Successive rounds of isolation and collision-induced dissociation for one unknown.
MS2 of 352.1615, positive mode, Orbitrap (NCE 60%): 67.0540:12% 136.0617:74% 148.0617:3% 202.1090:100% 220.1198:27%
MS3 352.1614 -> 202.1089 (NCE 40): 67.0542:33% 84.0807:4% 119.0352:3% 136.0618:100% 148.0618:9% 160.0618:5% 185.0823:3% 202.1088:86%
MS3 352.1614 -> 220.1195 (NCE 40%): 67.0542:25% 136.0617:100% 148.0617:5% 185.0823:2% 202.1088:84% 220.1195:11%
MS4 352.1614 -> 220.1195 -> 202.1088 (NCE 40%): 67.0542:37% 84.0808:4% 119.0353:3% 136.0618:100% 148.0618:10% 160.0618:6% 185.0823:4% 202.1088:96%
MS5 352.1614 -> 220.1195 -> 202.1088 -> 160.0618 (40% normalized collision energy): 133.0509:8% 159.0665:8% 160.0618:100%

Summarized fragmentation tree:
C15H22N5O5+ -(C5H10O5)-> C10H12N5+
C15H22N5O5+ -(C5H8O4)-> C10H14N5O+ -(H2O)-> C10H12N5+ -(C3H6)-> C7H6N5+
adduct: [M+H]+
formula: C15H21N5O5
class: Nucleosides, nucleotides, and analogues > Purine nucleosides
smiles: OCC1OC(n2cnc3c(NC4CCCC4O)ncnc32)C(O)C1O
name: N-2-Hydroxycyclopentyladenosine
